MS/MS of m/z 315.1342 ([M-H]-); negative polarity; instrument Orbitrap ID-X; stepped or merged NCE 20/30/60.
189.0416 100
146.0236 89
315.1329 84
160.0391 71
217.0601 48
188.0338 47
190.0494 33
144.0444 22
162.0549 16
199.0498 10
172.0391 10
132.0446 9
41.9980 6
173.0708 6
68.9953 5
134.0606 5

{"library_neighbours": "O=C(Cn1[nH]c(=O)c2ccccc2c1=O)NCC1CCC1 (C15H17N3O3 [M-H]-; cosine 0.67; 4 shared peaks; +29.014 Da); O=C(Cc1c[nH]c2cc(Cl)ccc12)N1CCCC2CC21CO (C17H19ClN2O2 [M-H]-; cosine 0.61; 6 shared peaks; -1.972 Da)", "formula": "C17H20N2O4", "smiles": "O=c1[nH]n(CC2COC3(CCCCC3)O2)c(=O)c2ccccc12"}
